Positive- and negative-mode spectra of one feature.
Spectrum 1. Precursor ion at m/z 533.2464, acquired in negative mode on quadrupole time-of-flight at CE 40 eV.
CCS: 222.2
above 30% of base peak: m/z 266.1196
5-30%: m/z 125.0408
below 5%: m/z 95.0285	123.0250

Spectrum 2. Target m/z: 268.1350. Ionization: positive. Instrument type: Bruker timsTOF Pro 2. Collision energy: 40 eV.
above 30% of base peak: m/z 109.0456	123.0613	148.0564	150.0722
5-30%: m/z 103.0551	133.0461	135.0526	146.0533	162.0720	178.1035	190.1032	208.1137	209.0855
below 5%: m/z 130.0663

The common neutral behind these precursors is 267.1268 from 533.2464 as [2M-H]-; 267.1277 from 268.1350 as [M+H]+.
{"formula": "C14H18FNO3", "fragments": "from the [2M-H]- precursor, 266.1196 C14H17FNO3-; 125.0408 C7H6FO-; 95.0285 C6H4F-", "smiles": "CC1CN(CCC(=O)O)CC(c2ccc(F)cc2)O1"}
